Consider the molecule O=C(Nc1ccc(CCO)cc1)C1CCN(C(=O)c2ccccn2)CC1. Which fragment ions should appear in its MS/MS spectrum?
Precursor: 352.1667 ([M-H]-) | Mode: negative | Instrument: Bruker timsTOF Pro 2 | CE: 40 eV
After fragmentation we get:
strong (>30%): 136.0769 [C8H10NO-] 121.0410 [C6H5N2O-]
medium (5-30%): 230.1197 [C14H16NO2-] 189.1042 [C11H13N2O-] 132.0466 [C8H6NO-]
weak (<5%): 215.0812 118.0679 [C8H8N-] 118.0642
Ion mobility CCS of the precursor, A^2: 198.4
